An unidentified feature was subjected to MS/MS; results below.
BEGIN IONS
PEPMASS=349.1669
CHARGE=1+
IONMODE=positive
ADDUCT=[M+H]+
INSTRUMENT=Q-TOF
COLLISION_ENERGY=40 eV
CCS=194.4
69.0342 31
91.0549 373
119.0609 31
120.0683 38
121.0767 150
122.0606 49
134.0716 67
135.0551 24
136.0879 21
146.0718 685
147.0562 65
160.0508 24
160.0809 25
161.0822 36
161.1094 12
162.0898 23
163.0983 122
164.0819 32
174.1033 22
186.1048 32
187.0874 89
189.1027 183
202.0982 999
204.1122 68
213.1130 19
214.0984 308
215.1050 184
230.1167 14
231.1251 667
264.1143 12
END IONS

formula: C20H20N4O2
name: N-(4-{[(5-benzyl-1,2,4-oxadiazol-3-yl)methyl]amino}phenyl)cyclopropanecarboxamide
smiles: O=C(Nc1ccc(NCc2noc(Cc3ccccc3)n2)cc1)C1CC1
